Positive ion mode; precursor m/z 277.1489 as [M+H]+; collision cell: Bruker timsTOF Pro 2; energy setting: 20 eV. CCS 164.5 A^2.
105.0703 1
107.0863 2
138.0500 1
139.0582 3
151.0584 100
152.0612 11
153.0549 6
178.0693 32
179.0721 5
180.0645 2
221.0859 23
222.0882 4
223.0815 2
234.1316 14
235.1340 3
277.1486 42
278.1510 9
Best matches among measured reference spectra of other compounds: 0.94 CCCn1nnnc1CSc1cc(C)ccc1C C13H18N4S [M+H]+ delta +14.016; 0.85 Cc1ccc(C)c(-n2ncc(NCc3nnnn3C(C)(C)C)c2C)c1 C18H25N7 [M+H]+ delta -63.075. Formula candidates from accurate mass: C8H19F3N4O3 (+2.5 ppm), C14H20N4S (+2.7 ppm), C13H25ClN2S (-3.9 ppm), C13H22ClFN2O (+4.2 ppm), C12H22FN2O2P (+4.8 ppm); 15 CHNOPSFCl formulas within 10 ppm. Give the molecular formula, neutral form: C14H20N4S. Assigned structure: CCCCn1nnnc1CSc1ccc(C)c(C)c1.
